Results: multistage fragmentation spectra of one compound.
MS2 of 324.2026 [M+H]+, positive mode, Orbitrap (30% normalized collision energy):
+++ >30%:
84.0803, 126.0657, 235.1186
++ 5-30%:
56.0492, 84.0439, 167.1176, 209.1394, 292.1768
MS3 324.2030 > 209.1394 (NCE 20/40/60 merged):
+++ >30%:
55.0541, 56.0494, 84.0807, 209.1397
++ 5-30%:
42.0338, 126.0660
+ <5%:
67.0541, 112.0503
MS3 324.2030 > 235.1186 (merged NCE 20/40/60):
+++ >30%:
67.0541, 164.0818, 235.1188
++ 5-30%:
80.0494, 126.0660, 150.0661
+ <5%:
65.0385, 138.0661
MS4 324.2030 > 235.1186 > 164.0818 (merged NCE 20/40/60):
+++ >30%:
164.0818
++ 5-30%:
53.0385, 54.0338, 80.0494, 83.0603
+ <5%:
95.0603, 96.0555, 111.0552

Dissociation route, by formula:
C15H26N5O3+ -(C5H9NO2)-> C10H17N4O+
C15H26N5O3+ -(C4H11NO)-> C11H15N4O2+ -(C3H5NO)-> C8H10N3O+
{"formula": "C15H25N5O3", "smiles": "COCCCNC(=O)N1CCC(Nc2nccnc2OC)CC1", "name": "N-(3-METHOXYPROPYL)-4-[(3-METHOXYPYRAZIN-2-YL)AMINO]PIPERIDINE-1-CARBOXAMIDE"}
